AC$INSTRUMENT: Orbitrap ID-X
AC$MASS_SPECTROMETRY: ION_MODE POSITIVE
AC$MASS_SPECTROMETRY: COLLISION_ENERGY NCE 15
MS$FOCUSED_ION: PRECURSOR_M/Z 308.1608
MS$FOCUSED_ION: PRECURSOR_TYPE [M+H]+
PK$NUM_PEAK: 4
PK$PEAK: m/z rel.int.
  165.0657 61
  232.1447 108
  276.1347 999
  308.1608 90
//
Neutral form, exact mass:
307.1532
Precursor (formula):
C15H22N3O4+
Note: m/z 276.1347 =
C14H18N3O3+
Identify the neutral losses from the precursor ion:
CH4O (methanol) to 276.1347
Which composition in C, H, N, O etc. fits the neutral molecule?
C15H21N3O4
Anyone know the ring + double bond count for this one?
7
Predicted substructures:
amide; methoxy; carbamate; piperidine
2D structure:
COC(=O)N1CCC(CNC(=O)c2cc(C3CC3)on2)CC1
